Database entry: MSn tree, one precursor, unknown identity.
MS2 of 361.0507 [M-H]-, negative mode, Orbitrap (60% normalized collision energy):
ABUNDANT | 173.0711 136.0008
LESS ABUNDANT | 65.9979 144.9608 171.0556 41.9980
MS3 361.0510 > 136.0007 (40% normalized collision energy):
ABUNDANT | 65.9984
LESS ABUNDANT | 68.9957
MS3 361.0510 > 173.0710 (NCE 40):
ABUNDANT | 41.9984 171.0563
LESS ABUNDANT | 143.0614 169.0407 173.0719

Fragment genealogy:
C18H15Cl2N2O2- -(C8H6Cl2O)-> C10H9N2O-
FORMULA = C18H16Cl2N2O2
SMILES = CC(=O)N1CCCc2ccc(NC(=O)c3ccc(Cl)cc3Cl)cc21
